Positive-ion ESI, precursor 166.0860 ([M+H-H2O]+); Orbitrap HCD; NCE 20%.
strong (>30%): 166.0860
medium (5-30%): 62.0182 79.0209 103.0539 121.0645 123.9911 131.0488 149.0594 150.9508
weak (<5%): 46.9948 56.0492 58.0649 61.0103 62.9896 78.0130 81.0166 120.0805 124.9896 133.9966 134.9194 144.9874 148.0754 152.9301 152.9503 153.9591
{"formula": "C9H13NO3", "name": "levonordefrin", "smiles": "CC(N)C(O)c1ccc(O)c(O)c1"}
